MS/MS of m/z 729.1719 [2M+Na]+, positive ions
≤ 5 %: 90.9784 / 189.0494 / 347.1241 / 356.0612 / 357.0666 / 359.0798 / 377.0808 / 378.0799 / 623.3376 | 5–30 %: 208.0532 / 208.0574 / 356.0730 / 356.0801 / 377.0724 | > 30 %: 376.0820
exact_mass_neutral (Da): 353.0897. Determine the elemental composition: C17H17F2NO3S. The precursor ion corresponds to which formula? C34H34F4N2NaO6S2+. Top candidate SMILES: c1ccc(OC(F)F)cc1CN1CCC(c2ccccc2)S1(=O)=O. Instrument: Bruker timsTOF Pro 2. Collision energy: 20/40/60 eV combined.
